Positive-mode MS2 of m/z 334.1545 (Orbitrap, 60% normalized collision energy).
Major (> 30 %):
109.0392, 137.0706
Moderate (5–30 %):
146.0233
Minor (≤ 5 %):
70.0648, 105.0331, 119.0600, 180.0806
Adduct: [M+H]+. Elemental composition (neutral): C20H19N3O2. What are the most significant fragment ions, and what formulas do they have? 146.0233 C8H4NO2+, 137.0706 C7H9N2O+, 109.0392 C5H5N2O+, 105.0331 C7H5O+.
